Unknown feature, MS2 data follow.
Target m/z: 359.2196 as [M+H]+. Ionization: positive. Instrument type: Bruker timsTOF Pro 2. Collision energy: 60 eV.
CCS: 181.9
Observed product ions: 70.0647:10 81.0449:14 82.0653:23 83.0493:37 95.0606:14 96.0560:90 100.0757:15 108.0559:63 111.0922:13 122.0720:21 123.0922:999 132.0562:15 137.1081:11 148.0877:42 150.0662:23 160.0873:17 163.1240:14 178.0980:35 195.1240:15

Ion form [M+H]+; neutral M computed as 359.2196 - 1.0073 = 358.2123.
Mass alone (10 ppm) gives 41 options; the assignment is C18H26N6O2, error +1.7 ppm, RDBE 9.
How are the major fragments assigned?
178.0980 C9H12N3O+, loss of C9H15N3O
148.0877 C8H10N3+, loss of C10H17N3O2
123.0922 C7H11N2+, loss of C11H16N4O2
108.0559 C5H6N3+, loss of C13H21N3O2
96.0560 C4H6N3+, loss of C14H21N3O2
83.0493 C5H7O+, loss of C13H20N6O
Identified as Cc1nn(C)c(C)c1CCC(=O)NC1CCOCC1Nc1ccncn1 (molecular formula C18H26N6O2).
